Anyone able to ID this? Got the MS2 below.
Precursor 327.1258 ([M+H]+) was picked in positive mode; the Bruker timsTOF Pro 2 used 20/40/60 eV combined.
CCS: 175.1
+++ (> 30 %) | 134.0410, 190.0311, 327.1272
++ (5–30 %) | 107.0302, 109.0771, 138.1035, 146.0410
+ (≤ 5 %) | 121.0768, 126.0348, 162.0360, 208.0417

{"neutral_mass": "326.1179", "precursor_ion": "C17H16FN4O2+", "fragments": "190.0311 C10H5FNO2+, 162.0360 C9H5FNO+, 146.0410 C9H5FN+, 134.0410 C8H5FN+", "formula": "C17H15FN4O2", "rdbe": "12", "groups": "amide, phenol, benzene ring, pyridine, pyrrolidine, imidazole, aryl fluoride", "smiles": "C(=O)(c1cc2cc(F)ccc2nc1O)N1CCC(c2ncc[nH]2)C1", "name": "6-fluoro-3-[3-(1H-imidazol-2-yl)pyrrolidine-1-carbonyl]quinolin-2-ol"}
